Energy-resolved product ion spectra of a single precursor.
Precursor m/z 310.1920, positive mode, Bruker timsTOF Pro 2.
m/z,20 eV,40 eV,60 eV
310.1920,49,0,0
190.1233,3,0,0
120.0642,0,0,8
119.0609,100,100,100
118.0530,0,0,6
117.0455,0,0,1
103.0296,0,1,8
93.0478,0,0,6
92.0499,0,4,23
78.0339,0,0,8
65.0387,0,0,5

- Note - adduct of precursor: [M+H]+
- Proposed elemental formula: C19H23N3O
- Elucidated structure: Cn1cc(CN2CCCC(CO)(c3ccccc3)C2)cc1C#N
